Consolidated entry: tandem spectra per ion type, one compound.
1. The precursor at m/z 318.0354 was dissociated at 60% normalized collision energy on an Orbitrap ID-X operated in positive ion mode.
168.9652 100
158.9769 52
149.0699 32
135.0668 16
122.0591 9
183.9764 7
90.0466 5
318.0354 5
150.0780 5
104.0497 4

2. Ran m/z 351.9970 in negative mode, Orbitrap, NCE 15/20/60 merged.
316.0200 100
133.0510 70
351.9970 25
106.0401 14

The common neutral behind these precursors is 317.0281 from 318.0354 as [M+H]+, 317.0276 from 351.9970 as [M+Cl]-.
Formula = C13H12BrN5
Fragments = from the [M+Cl]- precursor, 316.0200 C13H11BrN5-
Smiles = Cc1nnc2ccc(NCc3ccc(Br)cc3)nn12
